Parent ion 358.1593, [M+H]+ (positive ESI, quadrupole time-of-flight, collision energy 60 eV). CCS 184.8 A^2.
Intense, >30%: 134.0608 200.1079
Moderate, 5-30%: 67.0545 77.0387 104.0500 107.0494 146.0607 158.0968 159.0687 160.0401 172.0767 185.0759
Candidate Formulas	C19H23N3O2S (+2.6 ppm), C16H21F2N3O4 (+5.6 ppm), C12H20FN9OS (+6.9 ppm), C13H28NO8P (-9.0 ppm); 65 CHNOPSFCl formulas within 10 ppm
Formula	C19H23N3O2S
Precursor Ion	C19H24N3O2S+
Smiles	Cc1c(NC(=O)C2(C#N)CCCC2)cccc1C(=O)N1CCSCC1
